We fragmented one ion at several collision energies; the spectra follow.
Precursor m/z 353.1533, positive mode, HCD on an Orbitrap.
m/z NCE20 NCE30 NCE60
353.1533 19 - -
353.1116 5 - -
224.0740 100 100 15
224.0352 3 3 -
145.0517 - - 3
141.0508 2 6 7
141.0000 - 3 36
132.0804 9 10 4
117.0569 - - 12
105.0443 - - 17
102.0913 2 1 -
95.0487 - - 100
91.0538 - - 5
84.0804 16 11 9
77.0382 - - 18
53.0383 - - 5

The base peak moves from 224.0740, C11H14NO2S+, at the lowest energy to 95.0487, C6H7O+, at the highest.
Q: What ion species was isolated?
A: [M+H]+
Q: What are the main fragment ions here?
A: 224.0740 C11H14NO2S+; 141.0000 C6H5O2S+; 132.0804 C9H10N+; 117.0569 C8H7N+; 105.0443 C6H5N2+; 95.0487 C6H7O+; 84.0804 C5H10N+; 77.0382 C6H5+
Q: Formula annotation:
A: C17H24N2O4S
Q: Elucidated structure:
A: O=C(NCC1CCCO1)C1CCCCN1S(=O)(=O)c1ccccc1
